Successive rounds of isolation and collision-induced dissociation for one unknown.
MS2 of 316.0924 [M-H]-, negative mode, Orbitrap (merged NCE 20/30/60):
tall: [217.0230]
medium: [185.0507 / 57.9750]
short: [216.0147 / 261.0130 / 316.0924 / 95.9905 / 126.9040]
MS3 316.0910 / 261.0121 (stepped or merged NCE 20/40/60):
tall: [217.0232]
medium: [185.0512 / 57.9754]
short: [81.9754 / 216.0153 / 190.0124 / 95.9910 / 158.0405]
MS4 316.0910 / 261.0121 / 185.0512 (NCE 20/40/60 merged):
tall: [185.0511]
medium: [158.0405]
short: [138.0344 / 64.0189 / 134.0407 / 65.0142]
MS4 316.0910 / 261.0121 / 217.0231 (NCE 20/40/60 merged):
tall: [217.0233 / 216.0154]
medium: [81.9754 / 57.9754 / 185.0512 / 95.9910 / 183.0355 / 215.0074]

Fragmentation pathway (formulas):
C16H15FN3OS-, minus CH10FN gives C15H5N2OS-
Formula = C16H16FN3OS
Smiles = CC(C)(C)NC(=O)c1csc2nc(-c3ccc(F)cc3)cn12
